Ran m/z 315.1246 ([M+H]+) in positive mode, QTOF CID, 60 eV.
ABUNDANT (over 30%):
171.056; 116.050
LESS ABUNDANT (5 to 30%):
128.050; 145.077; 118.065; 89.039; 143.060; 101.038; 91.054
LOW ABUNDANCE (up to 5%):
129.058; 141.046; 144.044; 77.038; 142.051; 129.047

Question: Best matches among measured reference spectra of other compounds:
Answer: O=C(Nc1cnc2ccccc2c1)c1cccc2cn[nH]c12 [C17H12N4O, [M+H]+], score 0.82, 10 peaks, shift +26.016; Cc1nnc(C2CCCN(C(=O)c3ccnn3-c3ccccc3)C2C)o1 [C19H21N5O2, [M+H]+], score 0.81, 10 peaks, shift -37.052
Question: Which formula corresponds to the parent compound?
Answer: C19H14N4O
Question: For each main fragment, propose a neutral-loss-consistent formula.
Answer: 171.056 C10H7N2O+; 145.077 C9H9N2+; 128.050 C9H6N+
Question: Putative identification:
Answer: 1,3-bis(quinolin-3-yl)urea
Question: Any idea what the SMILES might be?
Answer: O=C(Nc1cnc2ccccc2c1)Nc1cnc2ccccc2c1
